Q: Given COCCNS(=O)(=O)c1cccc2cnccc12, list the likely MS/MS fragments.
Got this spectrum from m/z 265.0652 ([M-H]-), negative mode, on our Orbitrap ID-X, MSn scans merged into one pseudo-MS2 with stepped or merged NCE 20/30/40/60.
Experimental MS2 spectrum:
63.962 <23>, 64.970 <29>, 128.050 <14>, 142.066 <12>, 143.061 <10>, 154.053 <28>, 167.061 <28>, 169.076 <97>, 201.102 <71>, 265.063 <100>
